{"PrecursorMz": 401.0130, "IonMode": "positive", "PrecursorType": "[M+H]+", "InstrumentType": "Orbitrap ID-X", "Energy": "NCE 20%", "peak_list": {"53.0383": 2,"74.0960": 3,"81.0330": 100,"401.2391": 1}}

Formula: C18H13BrN2O4
Precursor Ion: C18H14BrN2O4+
Groups: benzene ring, furan, pyrimidine, aryl bromide
Smiles: CCc1nc2oc3ccc(Br)cc3c(=O)c2c(=O)n1Cc1ccco1
